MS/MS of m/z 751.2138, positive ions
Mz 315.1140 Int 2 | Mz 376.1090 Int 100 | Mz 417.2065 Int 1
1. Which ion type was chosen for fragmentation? [2M+H]+
2. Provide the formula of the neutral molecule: C18H15F2N3O4
3. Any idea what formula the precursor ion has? C36H31F4N6O8+
4. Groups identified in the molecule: carboxylic acid; amide; benzene ring; imidazole; aryl fluoride
5. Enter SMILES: O=C(O)CC(NC(=O)Cn1c(=O)[nH]c2ccccc21)c1ccc(F)cc1F
6. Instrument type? Bruker timsTOF Pro 2
7. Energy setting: 20 eV
8. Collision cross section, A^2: 258.5
